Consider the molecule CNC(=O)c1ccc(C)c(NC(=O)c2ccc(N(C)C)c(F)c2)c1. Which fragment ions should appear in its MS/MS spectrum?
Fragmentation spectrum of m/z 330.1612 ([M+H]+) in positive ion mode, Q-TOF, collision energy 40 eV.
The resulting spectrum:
abundant (over 30%): 166.0670 [C9H9FNO+] | less abundant (5 to 30%): 299.1196 [C17H16FN2O2+], 138.0719 [C8H9FN+] | low abundance (up to 5%): 123.0483 [C7H6FN+]
CCS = 181.3
